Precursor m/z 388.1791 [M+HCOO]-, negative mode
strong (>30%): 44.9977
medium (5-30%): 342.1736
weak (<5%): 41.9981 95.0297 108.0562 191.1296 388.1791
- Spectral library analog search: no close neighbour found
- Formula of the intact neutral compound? C18H22FN5O
- Determine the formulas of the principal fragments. 342.1736 C18H21FN5O-
- Determine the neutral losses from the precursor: CH2O2 (formic acid from the adduct) to 342.1736
- Translate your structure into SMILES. Cc1ccc(N2CCCC(NC(=O)NCc3cccc(F)c3)C2)nn1
- MS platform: Orbitrap ID-X
- Which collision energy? stepped or merged NCE 15/20/60
